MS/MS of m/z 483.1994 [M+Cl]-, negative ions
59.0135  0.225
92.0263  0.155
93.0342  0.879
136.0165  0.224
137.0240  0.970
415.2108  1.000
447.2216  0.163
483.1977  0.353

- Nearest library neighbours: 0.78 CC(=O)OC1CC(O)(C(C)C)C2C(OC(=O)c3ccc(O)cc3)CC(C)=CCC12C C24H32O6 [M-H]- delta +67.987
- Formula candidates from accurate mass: C18H34ClFN8S (+0.1 ppm), C21H36O10 (-1.9 ppm), C24H37N2O2PS (-3.0 ppm), C22H40O5S2 (-3.8 ppm); 73 CHNOPSFCl formulas within 5 ppm
- Formula: C21H36O10
- What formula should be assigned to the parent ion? C21H36ClO10-
- Fragmentation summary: 447.2216 C21H35O10-, 137.0240 C7H5O3-, 136.0165 C7H4O3-, 93.0342 C6H5O-, 92.0263 C6H4O-, 59.0135 C2H3O2-
- Neutral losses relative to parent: ClH (hydrogen chloride) to 447.2216
- Predicted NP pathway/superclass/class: Terpenoids / Monoterpenoids / Acyclic monoterpenoids
- In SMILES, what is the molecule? CC(C)=CCCC(C)=CCOC1OC(COC2OCC(O)(CO)C2O)C(O)C(O)C1O
- Which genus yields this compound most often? Hypoxis
- Instrument: Orbitrap ID-X
- CE: merged NCE 20/30/60
